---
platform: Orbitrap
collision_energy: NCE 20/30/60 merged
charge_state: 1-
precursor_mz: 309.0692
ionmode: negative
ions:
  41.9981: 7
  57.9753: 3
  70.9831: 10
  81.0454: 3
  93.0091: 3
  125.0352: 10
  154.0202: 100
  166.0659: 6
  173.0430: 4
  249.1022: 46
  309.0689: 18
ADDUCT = [M-H]-
FORMULA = C17H14N2O2S
PRECURSOR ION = C17H13N2O2S-
FRAGMENTS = 173.0430 C11H9S-, 154.0202 C6H6N2OS-, 41.9981 CNO-
DIAGNOSTIC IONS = 41.9981 = cyanate
CLASS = Naphthalenes
SMILES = Cc1cc(=O)nc(SCC(=O)c2cccc3ccccc23)[nH]1
